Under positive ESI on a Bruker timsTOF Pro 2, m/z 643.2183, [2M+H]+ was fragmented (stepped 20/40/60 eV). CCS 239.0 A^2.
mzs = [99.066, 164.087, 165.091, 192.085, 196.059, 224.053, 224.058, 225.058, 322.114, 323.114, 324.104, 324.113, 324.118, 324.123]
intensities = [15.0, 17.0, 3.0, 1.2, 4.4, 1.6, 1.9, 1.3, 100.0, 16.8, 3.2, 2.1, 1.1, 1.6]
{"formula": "C14H16FN5OS", "fragments": "196.059 C10H11FNS+; 164.087 C10H11FN+; 99.066 C3H7N4+", "smiles": "Cn1c(N)nnc1SC1CCCN(c2ccccc2F)C1=O"}
